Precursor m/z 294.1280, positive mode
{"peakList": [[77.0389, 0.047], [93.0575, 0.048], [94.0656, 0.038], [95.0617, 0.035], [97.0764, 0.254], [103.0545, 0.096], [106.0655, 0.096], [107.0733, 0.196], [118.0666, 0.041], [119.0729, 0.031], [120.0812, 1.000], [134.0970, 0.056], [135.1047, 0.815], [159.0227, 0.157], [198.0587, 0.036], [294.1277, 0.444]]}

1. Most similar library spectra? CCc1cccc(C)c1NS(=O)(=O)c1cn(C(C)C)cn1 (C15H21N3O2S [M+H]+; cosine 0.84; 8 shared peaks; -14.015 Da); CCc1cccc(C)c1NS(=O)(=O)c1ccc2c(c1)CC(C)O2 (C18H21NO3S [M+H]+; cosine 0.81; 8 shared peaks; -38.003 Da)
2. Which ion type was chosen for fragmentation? [M+H]+
3. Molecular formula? C14H19N3O2S
4. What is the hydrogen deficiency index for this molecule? 7
5. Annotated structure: Cc1nc(S(=O)(=O)Nc2cccc(C(C)C)c2)cn1C
6. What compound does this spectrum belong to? 1,2-dimethyl-N-[3-(propan-2-yl)phenyl]-1H-imidazole-4-sulfonamide
7. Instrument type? Bruker timsTOF Pro 2
8. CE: stepped 20/40/60 eV
9. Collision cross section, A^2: 169.4
